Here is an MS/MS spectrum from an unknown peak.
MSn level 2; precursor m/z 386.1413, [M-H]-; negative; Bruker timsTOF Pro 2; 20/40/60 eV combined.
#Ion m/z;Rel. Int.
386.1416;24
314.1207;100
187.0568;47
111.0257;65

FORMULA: C21H22FNO5
SMILES: O=C(O)CCN(C(=O)c1ccc(Oc2cccc(F)c2)cc1)C1CCOCC1
